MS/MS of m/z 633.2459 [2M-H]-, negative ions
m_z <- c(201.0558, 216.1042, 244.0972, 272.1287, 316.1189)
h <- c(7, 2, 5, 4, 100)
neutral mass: 317.1263
formula: C17H19NO5
fragments: 316.1189 C17H18NO5-, 272.1287 C16H18NO3-, 244.0972 C14H14NO3-, 201.0558 C12H9O3-
smiles: O=C(O)C1CCCN1C(=O)C1CC1c1ccc2c(c1)OCCO2
instrument: Bruker timsTOF Pro 2
collision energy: stepped 20/40/60 eV
ccs: 234.9
